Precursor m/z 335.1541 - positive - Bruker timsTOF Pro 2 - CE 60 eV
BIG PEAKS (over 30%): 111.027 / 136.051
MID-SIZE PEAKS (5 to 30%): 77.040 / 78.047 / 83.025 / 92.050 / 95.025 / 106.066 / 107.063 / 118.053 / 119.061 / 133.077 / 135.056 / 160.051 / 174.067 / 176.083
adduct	[M+H]+
neutral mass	334.1463
precursor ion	C16H23N4O2S+
fragments	136.051 C6H6N3O+; 135.056 C7H7N2O+; 111.027 C6H7S+
formula	C16H22N4O2S
rdbe	8
groups	urea, thiophene, pyrazole
smiles	Cc1ccc(CN(C)C(=O)Nc2cc(C3CCCO3)nn2C)s1
